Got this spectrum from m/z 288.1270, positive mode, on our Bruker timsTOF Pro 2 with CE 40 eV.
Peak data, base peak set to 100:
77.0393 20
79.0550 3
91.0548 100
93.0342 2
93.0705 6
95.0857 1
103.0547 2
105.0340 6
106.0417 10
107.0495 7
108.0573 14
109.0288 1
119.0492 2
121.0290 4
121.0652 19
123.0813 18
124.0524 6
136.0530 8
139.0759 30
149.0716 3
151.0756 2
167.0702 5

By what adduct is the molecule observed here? [M+H]+. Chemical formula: C13H21NO4S. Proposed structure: COc1cc(S(=O)(=O)NCC(C)C)c(OC)cc1C.
